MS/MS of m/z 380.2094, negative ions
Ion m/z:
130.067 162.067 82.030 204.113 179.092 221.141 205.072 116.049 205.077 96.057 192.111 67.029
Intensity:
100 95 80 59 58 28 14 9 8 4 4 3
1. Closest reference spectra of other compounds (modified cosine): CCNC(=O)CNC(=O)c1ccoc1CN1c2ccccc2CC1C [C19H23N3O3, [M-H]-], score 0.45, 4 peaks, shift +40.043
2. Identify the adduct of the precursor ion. [M-H]-
3. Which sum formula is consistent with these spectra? C21H27N5O2
4. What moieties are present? lactam, urea, benzene ring, pyrazole
5. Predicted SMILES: N1(C(=O)NC2CCC(=O)NC2c2ccnn2C(C)C)Cc2ccccc2C1C
6. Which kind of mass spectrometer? Bruker timsTOF Pro 2
7. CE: 40 eV
8. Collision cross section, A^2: 198.0
